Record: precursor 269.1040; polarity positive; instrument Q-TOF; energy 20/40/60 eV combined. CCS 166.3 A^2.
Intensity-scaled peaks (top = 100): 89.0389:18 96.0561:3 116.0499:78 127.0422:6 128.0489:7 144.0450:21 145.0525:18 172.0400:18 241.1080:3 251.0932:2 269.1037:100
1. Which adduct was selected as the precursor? [M+H]+
2. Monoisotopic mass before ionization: 268.0960
3. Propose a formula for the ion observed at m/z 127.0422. C9H5N+
4. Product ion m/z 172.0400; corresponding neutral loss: C4H7N3
5. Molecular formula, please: C14H12N4O2
6. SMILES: c1(C(=O)Nc2cnn(C)c2)cc(O)nc2ccccc12
